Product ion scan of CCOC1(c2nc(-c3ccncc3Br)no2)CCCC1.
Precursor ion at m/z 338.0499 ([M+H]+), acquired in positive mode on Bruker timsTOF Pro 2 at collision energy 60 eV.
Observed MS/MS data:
67.0543   184 "C5H7+"
77.0263   122 "C5H3N+"
85.0651   353 "C5H9O+"
103.0288   450 "C6H3N2+"
104.0368   999 "C6H4N2+"
118.0411   56 "C6H4N3+"
119.0476   64
182.9548   702
198.9508   610
227.9609   62
